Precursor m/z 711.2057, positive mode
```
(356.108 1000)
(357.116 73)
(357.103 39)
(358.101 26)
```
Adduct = [2M+H]+
Formula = C18H17N3O3S
Precursor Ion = C36H35N6O6S2+
Instrument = Bruker timsTOF Pro 2
Collision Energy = 20 eV
Ccs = 239.5
